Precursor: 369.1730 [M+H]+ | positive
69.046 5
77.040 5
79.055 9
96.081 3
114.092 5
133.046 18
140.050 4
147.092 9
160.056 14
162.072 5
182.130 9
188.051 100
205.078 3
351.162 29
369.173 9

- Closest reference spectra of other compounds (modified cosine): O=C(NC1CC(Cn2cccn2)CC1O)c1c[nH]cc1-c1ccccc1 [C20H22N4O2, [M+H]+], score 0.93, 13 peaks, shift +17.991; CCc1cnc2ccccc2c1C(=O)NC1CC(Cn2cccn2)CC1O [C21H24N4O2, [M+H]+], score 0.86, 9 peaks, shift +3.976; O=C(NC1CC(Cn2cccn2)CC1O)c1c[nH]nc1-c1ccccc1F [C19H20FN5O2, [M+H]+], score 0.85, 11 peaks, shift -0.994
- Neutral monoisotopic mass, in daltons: 368.1649
- Formula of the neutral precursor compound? C20H21FN4O2
- For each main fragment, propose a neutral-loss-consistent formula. 351.162 C20H20FN4O+; 188.051 C11H7FNO+; 162.072 C10H9FN+; 160.056 C10H7FN+; 114.092 C6H12NO+; 69.046 C3H5N2+
- Identify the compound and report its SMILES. O=C(NC1CC(Cn2cccn2)CC1O)c1c[nH]cc1-c1ccccc1F
- Instrument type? Bruker timsTOF Pro 2
- Collision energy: 20/40/60 eV combined
- CCS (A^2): 182.9
